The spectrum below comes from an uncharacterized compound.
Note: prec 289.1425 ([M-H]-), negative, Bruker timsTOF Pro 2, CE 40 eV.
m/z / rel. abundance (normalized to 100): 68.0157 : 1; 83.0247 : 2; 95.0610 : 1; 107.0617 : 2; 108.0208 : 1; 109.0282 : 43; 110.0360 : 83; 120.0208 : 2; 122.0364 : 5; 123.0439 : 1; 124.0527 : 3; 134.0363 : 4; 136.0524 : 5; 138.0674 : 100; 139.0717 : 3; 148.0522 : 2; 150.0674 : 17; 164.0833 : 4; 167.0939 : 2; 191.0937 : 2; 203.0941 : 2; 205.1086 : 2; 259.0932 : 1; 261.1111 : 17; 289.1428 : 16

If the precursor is [M-H]-, then M = 289.1425 + 1.0073 = 290.1498 Da.
Searched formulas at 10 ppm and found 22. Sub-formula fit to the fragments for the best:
C8H21F3N6S -0.9 ppm, 97%
C10H19FN6O3 -1.7 ppm, 96%
C13H18N6O2 +2.2 ppm, 99%
C8H19ClN10 +5.2 ppm, 98%
C12H22N2O6 +6.9 ppm, 98%
Peak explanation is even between C13H18N6O2 and C8H19ClN10. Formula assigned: C13H18N6O2 (+2.2 ppm, RDBE 8).
Sub-formulas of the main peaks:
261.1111 C11H13N6O2-, loss of ethylene (C2H4)
164.0833 C8H10N3O-, loss of C5H7N3O
150.0674 C7H8N3O-, loss of C6H9N3O
138.0674 C6H8N3O-, loss of C7H9N3O
136.0524 C6H6N3O-, loss of C7H11N3O
134.0363 C6H4N3O-, loss of C7H13N3O
124.0527 C5H6N3O-, loss of C8H11N3O
122.0364 C5H4N3O-, loss of C8H13N3O
110.0360 C4H4N3O-, loss of C9H13N3O
Matched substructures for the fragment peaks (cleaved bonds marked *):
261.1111 *Oc1cc(N2CCC(c3nc(=O)[nH][nH]3)CC2)ncn1
136.0524 *N(*)c1cc(OCC)ncn1
134.0363 *N(*)c1cc(OCC)ncn1
Solution: 5-[1-(6-ethoxypyrimidin-4-yl)piperidin-4-yl]-2,3-dihydro-1H-1,2,4-triazol-3-one (C13H18N6O2), SMILES CCOc1cc(N2CCC(c3nc(=O)[nH][nH]3)CC2)ncn1.
